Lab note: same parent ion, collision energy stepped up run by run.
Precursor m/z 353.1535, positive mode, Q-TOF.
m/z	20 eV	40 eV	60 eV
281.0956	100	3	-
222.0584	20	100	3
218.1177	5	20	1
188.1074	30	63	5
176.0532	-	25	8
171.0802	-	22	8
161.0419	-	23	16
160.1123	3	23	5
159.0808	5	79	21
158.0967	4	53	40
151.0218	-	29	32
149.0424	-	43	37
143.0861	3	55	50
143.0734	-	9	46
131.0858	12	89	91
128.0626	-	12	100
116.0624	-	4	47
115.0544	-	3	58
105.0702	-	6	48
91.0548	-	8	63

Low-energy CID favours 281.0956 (C13H17N2O3S+), whereas high-energy CID favours 128.0626 (C10H8+).
Selected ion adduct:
[M+H]+
Major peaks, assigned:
281.0956 C13H17N2O3S+; 222.0584 C11H12NO2S+; 188.1074 C12H14NO+; 176.0532 C10H10NS+; 171.0802 C12H11O+; 160.1123 C11H14N+; 159.0808 C11H11O+; 158.0967 C11H12N+
Give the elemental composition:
C17H24N2O4S
Compound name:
rac-(3R,4S)-1-[(cyclopropylmethyl)(methyl)sulfamoyl]-4-(3-methylphenyl)pyrrolidine-3-carboxylic acid
Translate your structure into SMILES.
Cc1cccc(C2CN(S(=O)(=O)N(C)CC3CC3)CC2C(=O)O)c1
